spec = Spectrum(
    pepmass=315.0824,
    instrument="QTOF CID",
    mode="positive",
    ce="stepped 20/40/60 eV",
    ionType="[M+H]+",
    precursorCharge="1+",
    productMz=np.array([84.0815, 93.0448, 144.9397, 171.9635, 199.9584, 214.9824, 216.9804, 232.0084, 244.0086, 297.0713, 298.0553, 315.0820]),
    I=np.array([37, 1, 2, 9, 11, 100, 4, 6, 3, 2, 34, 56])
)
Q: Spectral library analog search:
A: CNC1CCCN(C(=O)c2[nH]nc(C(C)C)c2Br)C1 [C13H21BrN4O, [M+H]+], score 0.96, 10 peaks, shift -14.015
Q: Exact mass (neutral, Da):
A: 314.0742
Q: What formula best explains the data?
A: C12H19BrN4O
Q: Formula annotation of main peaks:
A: 298.0553 C12H17BrN3O+; 214.9824 C7H8BrN2O+; 84.0815 C5H10N+
Q: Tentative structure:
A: [nH]1nc(C(C)C)c(Br)c1C(=O)N1CCCC(N)C1
